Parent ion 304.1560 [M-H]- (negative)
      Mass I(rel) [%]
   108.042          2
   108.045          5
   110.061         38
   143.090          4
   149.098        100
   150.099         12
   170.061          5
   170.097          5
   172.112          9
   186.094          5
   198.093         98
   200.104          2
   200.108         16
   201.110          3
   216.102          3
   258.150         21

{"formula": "C17H23NO4", "fragments": "258.150 C16H20NO2-, 200.108 C13H14NO-, 198.093 C13H12NO-, 172.112 C12H14N-, 170.097 C12H12N-, 170.061 C11H8NO-, 149.098 C10H13O-, 110.061 C6H8NO-", "smiles": "CC(C)OCc1ccc(C(=O)N2CCCCC2C(=O)O)cc1", "instrument": "Bruker timsTOF Pro 2", "collision_energy": "40 eV", "ccs": "183.0"}
